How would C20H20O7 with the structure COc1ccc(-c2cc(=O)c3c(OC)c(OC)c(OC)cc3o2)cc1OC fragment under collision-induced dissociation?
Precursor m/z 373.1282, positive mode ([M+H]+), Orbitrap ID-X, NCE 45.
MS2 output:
151.0384 13
311.0915 17 C18H15O5+
312.0993 76 C18H16O5+
315.0862 16 C17H15O6+
329.1019 43 C18H17O6+
339.0861 18 C19H15O6+
343.0809 100 C18H15O7+
357.0965 29 C19H17O7+
